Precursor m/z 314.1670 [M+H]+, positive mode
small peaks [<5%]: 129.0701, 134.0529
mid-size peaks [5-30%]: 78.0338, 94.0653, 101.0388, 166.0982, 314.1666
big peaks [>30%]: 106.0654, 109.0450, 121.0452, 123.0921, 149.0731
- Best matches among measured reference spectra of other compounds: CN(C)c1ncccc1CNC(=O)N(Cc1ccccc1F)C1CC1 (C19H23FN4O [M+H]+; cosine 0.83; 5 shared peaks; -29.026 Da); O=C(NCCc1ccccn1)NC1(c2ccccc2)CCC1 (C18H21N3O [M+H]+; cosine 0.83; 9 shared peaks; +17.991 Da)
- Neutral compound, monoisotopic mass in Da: 313.1590
- Which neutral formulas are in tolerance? C20H24ClN (0.0 ppm), C12H28ClN3O2S (+2.1 ppm), C18H20FN3O (+2.2 ppm), C13H23N5O2S (+7.9 ppm), C11H25FN3O4P (+9.7 ppm); 27 CHNOPSFCl formulas within 10 ppm
- Suggest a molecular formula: C18H20FN3O
- What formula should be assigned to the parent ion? C18H21FN3O+
- What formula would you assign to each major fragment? 149.0731 C8H9N2O+, 123.0921 C7H11N2+, 121.0452 C8H6F+, 109.0450 C7H6F+, 106.0654 C7H8N+
- What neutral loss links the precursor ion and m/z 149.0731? C10H12FN
- What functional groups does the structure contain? urea, benzene ring, pyridine, aryl fluoride
- Compound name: 3-[1-(4-fluorophenyl)cyclobutyl]-1-[2-(pyridin-2-yl)ethyl]urea
- Annotated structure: O=C(NCCc1ccccn1)NC1(c2ccc(F)cc2)CCC1
- MS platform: Bruker timsTOF Pro 2
- CE: 20/40/60 eV combined
- Collision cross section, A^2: 173.5
